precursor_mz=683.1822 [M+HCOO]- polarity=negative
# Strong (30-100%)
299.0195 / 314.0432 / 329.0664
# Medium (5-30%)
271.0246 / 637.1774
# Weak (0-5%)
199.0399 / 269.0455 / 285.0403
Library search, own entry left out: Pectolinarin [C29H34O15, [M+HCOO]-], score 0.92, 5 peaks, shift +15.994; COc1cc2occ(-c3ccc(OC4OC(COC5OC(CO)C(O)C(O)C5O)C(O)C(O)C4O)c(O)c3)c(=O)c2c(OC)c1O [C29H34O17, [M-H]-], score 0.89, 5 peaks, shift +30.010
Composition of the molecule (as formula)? C29H34O16
Biosynthetic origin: Shikimates and Phenylpropanoids; Flavonoids
Translate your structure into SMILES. COc1cc(O)c2c(=O)c(OC3OC(COC4OC(C)C(O)C(O)C4O)C(O)C(O)C3O)c(-c3ccc(OC)c(O)c3)oc2c1
Common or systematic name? Ombuoside
Most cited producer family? Cucurbitaceae
Instrument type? Orbitrap ID-X, MSn scans merged into one pseudo-MS2
Which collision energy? merged NCE 15/20/40/60
